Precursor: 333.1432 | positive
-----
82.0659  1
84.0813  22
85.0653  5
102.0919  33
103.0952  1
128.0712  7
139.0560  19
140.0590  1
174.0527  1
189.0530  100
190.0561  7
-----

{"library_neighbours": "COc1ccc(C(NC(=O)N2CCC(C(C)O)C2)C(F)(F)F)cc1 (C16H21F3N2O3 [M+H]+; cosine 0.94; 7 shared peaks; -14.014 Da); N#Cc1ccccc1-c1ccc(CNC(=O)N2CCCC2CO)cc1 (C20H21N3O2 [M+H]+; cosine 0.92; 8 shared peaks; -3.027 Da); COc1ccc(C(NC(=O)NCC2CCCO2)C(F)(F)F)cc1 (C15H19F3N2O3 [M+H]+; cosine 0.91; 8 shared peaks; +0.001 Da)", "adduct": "[M+H]+", "candidate_formulas": "C15H19F3N2O3 (+3.5 ppm), C10H26ClN4O4P (-6.3 ppm), C15H25O6P (-8.9 ppm), C12H21ClF4N4 (-9.5 ppm); 62 CHNOPSFCl formulas within 10 ppm", "formula": "C15H19F3N2O3", "fragments": "189.0530 C9H8F3O+; 128.0712 C6H10NO2+; 102.0919 C5H12NO+; 85.0653 C5H9O+; 84.0813 C5H10N+", "smiles": "COc1ccc(C(NC(=O)N2CCCC2CO)C(F)(F)F)cc1", "instrument": "Bruker timsTOF Pro 2", "collision_energy": "40 eV"}
